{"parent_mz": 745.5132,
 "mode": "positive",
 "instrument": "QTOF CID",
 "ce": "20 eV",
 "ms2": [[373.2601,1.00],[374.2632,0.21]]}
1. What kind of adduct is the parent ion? [2M+H]+
2. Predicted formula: C21H32N4O2
3. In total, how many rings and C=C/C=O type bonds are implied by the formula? 8
